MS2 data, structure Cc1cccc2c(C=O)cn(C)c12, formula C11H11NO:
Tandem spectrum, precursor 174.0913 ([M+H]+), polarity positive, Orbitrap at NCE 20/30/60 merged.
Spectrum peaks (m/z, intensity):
79.0544[6] 95.0494[2] 103.0545[4] 105.0700[23] 130.0656[38] 131.0731[67] 144.0813[12] 145.0888[6] 146.0962[100] 174.0913[56]
